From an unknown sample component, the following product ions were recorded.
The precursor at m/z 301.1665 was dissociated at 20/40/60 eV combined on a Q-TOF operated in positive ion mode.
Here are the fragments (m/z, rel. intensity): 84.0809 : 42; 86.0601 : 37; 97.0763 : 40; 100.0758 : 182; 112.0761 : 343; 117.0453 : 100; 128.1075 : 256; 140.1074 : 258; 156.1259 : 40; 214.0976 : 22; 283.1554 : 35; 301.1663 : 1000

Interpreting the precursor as [M+H]+ gives M = 301.1665 - 1.0073, i.e. 300.1592 Da.
Neutral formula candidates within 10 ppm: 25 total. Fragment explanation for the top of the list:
C13H21FN4O3 -1.8 ppm, 88%
C16H20N4O2 +2.0 ppm, 100%
C11H20F4N4O +6.3 ppm, 93%
C9H17FN10O +7.1 ppm, 100%
Candidate C16H20N4O2 preferred (+2.0 ppm, RDBE 9); candidates such as C9H17FN10O achieve the same coverage only with more heteroatom kinds.
Fragment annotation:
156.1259 C8H16N2O+, loss of C8H5N2O
140.1074 C8H14NO+, loss of C8H7N3O
128.1075 C7H14NO+, loss of C9H7N3O
117.0453 C7H5N2+, loss of C9H16N2O2
112.0761 C6H10NO+, loss of C10H11N3O
100.0758 C5H10NO+, loss of C11H11N3O; methylene-morpholinium
97.0763 C5H9N2+, loss of C11H12N2O2
86.0601 C4H8NO+, loss of C12H13N3O
84.0809 C5H10N+, loss of C11H11N3O2
Product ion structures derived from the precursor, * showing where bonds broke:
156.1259 *NCC1(N2CCOCC2)CC1
140.1074 *CC1(N2CCOCC2)CC1
128.1075 *C1(N2CCOCC2)CC1
117.0453 *c1ncc(C#N)cc1C
Identified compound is 5-cyano-3-methyl-N-{[1-(morpholin-4-yl)cyclopropyl]methyl}pyridine-2-carboxamide; C16H20N4O2; Cc1cc(C#N)cnc1C(=O)NCC1(N2CCOCC2)CC1
